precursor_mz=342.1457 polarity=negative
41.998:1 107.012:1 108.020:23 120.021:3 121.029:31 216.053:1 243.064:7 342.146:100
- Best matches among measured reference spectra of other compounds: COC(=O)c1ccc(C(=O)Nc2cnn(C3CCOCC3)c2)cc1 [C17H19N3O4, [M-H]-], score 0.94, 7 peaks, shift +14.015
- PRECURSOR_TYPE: [M-H]-
- If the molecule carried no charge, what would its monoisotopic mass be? 343.1532
- Possible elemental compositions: C18H21N3O4 (-0.7 ppm), C14H25F3NO3P (+1.6 ppm), C18H27ClFNS (-2.0 ppm), C15H22FN3O5 (-4.0 ppm), C9H20F3N9S (+4.5 ppm); 26 CHNOPSFCl formulas within 5 ppm
- Chemical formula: C18H21N3O4
- Fragment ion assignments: 243.064 C12H9N3O3-, 121.029 C7H5O2-, 108.020 C4H2N3O-
- What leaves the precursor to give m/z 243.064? C6H11O
- Candidate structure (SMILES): COC(=O)c1ccc(C(=O)Nc2cnn(CC3CCCCO3)c2)cc1
- Instrument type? Orbitrap ID-X
- Energy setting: merged NCE 20/45/60
